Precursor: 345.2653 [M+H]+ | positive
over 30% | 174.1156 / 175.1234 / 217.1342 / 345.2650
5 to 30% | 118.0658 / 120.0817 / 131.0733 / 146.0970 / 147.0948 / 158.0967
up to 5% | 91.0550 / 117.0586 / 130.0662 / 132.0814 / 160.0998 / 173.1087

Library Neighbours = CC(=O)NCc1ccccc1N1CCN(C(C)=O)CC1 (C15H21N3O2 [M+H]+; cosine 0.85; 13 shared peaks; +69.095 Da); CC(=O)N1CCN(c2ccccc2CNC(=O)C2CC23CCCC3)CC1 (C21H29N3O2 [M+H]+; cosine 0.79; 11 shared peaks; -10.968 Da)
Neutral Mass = 344.2576
Formula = C20H32N4O
Diagnostic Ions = 91.0550 = benzyl/tropylium
Rdbe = 7
Smiles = CC(=O)N1CCN(c2ccccc2CNCC2CCCN(C)C2)CC1
Instrument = Bruker timsTOF Pro 2
Collision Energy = stepped 20/40/60 eV
Ccs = 177.5
